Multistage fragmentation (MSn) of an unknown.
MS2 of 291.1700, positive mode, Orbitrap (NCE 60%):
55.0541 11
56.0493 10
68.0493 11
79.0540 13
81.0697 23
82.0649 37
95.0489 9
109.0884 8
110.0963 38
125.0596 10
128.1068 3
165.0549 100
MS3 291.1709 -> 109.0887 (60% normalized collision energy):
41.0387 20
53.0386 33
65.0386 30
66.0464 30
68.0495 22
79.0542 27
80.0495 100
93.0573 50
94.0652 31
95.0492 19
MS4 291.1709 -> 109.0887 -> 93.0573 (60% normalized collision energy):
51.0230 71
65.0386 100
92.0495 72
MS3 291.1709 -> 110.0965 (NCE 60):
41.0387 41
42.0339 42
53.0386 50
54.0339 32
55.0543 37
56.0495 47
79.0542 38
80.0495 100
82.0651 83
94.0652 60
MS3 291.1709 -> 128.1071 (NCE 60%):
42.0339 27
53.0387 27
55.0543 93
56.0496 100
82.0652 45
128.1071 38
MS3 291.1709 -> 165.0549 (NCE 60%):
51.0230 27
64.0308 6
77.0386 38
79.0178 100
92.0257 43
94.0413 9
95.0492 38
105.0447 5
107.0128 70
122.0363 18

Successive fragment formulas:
C16H23N2O3+ -(C9H12NO3)-> C7H11N+ -(CH4)-> C6H7N+
C16H23N2O3+ -(C9H11NO3)-> C7H12N+
C16H23N2O3+ -(C7H14N2)-> C9H9O3+
What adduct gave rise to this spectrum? [M+H]+
Predicted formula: C16H22N2O3
Tentative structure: COc1ccc(OC)c(C(=O)NC2CN3CCC2CC3)c1
Which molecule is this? (S)-2,5-dimethoxy-N-(quinuclidin-3-yl)benzamide
